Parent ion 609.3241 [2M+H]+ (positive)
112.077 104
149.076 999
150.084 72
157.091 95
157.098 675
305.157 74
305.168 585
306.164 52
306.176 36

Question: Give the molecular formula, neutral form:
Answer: C17H21FN2O2
Question: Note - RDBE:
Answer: 8
Question: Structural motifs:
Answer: amide, lactam, benzene ring, aryl fluoride
Question: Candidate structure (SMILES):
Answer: CN1C(=O)CCCC1C(=O)NC1CCCc2cc(F)ccc21
Question: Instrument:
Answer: Bruker timsTOF Pro 2
Question: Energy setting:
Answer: 40 eV
Question: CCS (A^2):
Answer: 255.1
